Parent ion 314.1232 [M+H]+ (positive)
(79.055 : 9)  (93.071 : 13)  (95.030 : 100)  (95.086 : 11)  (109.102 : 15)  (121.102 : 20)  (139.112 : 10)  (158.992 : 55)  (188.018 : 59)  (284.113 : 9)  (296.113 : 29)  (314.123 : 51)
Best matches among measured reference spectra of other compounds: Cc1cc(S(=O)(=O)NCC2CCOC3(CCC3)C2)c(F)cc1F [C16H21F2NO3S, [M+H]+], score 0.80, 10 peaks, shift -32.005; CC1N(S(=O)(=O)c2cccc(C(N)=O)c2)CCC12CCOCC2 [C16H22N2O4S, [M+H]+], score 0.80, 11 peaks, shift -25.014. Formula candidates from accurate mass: C14H19NO7 (-0.7 ppm), C15H20FNO3S (+3.6 ppm), C13H22F3NS2 (+4.3 ppm), C15H15N5O3 (-5.0 ppm); 36 CHNOPSFCl formulas within 10 ppm. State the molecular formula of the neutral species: C15H20FNO3S. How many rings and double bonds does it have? 6. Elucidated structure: O=S(=O)(c1cccc(F)c1)N1CCC(C2CCCO2)CC1. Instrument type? Bruker timsTOF Pro 2. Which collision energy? stepped 20/40/60 eV.
